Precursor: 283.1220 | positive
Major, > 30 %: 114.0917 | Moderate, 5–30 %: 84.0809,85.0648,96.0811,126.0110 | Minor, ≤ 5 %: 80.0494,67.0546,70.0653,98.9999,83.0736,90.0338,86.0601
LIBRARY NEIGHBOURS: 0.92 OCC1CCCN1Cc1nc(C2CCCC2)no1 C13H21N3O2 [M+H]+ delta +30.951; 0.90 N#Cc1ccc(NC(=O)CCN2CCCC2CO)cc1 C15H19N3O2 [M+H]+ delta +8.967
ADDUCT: [M+H]+
NEUTRAL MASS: 282.1135
CANDIDATE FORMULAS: C12H18N4O2S (-1.1 ppm), C9H16F2N4O4 (+2.7 ppm), C11H22O6S (+3.6 ppm), C14H19ClN2O2 (+4.3 ppm); 27 CHNOPSFCl formulas within 10 ppm
FORMULA: C14H19ClN2O2
FRAGMENTS: 126.0110 C6H5ClN+; 114.0917 C6H12NO+; 96.0811 C6H10N+; 85.0648 C5H9O+; 84.0809 C5H10N+
SMILES: O=C(CCN1CCCC1CO)Nc1ccccc1Cl
INSTRUMENT: Bruker timsTOF Pro 2
COLLISION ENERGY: 60 eV
